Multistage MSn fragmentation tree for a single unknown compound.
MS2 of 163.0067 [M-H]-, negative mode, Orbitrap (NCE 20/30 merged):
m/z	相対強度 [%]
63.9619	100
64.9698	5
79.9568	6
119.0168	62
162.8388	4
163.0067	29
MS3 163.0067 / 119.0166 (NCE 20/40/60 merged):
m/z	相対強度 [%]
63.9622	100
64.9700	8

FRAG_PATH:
C5H7O4S-, minus CO2 gives C4H7O2S-
FORMULA	C5H8O4S
NAME	tetrahydrothiophene-3-carboxylic acid 1,1-dioxide
SMILES	O=C(O)C1CCS(=O)(=O)C1
